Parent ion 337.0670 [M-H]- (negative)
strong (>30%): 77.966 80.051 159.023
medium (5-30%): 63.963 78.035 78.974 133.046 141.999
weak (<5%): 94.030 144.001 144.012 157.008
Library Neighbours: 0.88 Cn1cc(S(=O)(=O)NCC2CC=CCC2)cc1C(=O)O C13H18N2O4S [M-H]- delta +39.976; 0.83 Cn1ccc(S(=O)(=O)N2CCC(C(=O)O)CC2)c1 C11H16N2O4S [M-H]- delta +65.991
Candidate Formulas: C15H15FN2O4S (+1.8 ppm), C14H18Cl2F2N2O (-6.4 ppm), C15H18ClF3OS (+7.0 ppm), C10H13F3N6O2S (-8.9 ppm), C11H17ClFN4O3P (+9.4 ppm); 107 CHNOPSFCl formulas within 10 ppm
Formula: C15H15FN2O4S
Rdbe: 9
Smiles: C1(NS(=O)(=O)c2cc(C(=O)O)n(C)c2)CCc2cc(F)ccc21
Instrument: Bruker timsTOF Pro 2
Collision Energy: 60 eV
Ccs: 179.0
